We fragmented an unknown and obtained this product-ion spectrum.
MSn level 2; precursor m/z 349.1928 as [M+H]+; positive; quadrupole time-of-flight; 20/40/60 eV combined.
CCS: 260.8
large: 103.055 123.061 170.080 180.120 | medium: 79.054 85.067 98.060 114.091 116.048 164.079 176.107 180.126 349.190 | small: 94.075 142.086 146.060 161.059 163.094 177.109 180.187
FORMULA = C19H25FN2O3
GROUPS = amide; lactam; alcohol; benzene ring; aryl fluoride
SMILES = O=C1C(O)CCCCN1CC(=O)N(CCc1cccc(F)c1)C1CC1
